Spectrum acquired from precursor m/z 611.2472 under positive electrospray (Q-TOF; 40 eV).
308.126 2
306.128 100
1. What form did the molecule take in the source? [2M+H]+
2. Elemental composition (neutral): C15H19N3O2S
